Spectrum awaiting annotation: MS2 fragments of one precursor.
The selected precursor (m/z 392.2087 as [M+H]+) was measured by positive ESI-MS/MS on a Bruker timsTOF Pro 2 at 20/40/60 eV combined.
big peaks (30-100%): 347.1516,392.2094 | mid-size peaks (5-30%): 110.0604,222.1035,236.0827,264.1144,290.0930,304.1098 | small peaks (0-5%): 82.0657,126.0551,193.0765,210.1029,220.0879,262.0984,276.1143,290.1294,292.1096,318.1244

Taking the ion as [M+H]+, the neutral mass is 392.2087 - 1.0073 = 391.2014 Da.
Accurate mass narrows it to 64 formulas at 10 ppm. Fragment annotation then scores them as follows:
C11H30FN7O5S +0.3 ppm, 80%
C13H27FN9O2P +1.2 ppm, 90%
C22H25N5O2 +1.5 ppm, 100%
C14H29N7O4S +3.2 ppm, 74%
Assigned: C22H25N5O2; ppm error +1.5; rings + double bonds 13.
Candidate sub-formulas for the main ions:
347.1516 C20H19N4O2+, loss of dimethylamine or ethylamine (C2H7N)
304.1098 C18H14N3O2+, loss of C4H12N2
292.1096 C17H14N3O2+, loss of C5H12N2
290.0930 C17H12N3O2+, loss of C5H14N2
264.1144 C16H14N3O+, loss of C6H12N2O
262.0984 C16H12N3O+, loss of C6H14N2O
236.0827 C14H10N3O+, loss of C8H16N2O
222.1035 C14H12N3+, loss of C8H14N2O2
110.0604 C6H8NO+, loss of C16H18N4O
Each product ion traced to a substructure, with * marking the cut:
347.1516 *CCN1CC(C(=O)Nc2cccc(-c3nc4ccccc4[nH]3)c2)CC1=O
304.1098 *CC(CC(*)=O)C(=O)Nc1cccc(-c2nc3ccccc3[nH]2)c1
292.1096 *C(=O)CC(*)C(=O)Nc1cccc(-c2nc3ccccc3[nH]2)c1
290.0930 *C(=O)CC(*)C(=O)Nc1cccc(-c2nc3ccccc3[nH]2)c1
Annotated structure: N-[3-(1H-1,3-benzodiazol-2-yl)phenyl]-1-[2-(dimethylamino)ethyl]-5-oxopyrrolidine-3-carboxamide (C22H25N5O2), CN(C)CCN1CC(C(=O)Nc2cccc(-c3nc4ccccc4[nH]3)c2)CC1=O
Stereo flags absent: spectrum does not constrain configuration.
